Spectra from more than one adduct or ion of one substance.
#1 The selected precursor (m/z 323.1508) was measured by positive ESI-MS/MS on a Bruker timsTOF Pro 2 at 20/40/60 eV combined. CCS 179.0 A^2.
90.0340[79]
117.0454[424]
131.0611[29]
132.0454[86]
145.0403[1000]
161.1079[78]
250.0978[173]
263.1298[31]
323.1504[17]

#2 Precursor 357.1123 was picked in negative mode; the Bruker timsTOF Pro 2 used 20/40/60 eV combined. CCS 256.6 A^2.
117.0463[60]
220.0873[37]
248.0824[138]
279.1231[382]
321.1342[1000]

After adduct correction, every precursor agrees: 322.1435 from 323.1508 as [M+H]+, 322.1429 from 357.1123 as [M+Cl]-.
formula	C18H18N4O2
fragments	from the [M+H]+ precursor, 250.0978 C15H12N3O+; 145.0403 C8H5N2O+; 132.0454 C8H6NO+; 117.0454 C7H5N2+; 90.0340 C6H4N+
smiles	CC(=O)N(C)Cc1ccccc1NC(=O)c1ccc2[nH]cnc2c1
